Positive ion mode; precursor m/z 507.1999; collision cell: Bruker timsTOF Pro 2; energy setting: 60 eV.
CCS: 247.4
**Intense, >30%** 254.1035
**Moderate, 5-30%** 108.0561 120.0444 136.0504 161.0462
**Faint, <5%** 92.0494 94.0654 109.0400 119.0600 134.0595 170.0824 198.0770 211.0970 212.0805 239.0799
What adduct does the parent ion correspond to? [2M+H]+. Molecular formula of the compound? C13H11N5O. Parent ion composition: C26H23N10O2+. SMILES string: Cc1cncc(C(=O)Nc2ccc3nncn3c2)c1. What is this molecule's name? 5-methyl-N-{[1,2,4]triazolo[4,3-a]pyridin-6-yl}pyridine-3-carboxamide.
